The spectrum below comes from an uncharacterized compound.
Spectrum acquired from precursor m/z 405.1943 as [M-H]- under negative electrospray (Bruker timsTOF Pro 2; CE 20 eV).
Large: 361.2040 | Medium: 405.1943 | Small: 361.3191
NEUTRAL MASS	406.2005
NEUTRAL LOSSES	CO2 (carbon dioxide) to 361.2040
FORMULA	C23H26N4O3
RDBE	13
GROUPS	carboxylic acid, amide, tertiary amine, benzene ring, piperidine, pyrazole
SMILES	O=C(O)c1n[nH]c2ccc(C(=O)N3CCC(CN(C)Cc4ccccc4)CC3)cc12
